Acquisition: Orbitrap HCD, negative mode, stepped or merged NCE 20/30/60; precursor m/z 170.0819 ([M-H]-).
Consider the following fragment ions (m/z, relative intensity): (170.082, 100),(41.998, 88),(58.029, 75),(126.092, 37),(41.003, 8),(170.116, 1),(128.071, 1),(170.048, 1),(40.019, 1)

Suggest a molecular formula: C8H13NO3. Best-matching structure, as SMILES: O=C(O)CC1CCCCC(=O)N1. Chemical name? 2-(7-oxoazepan-2-yl)acetic acid.
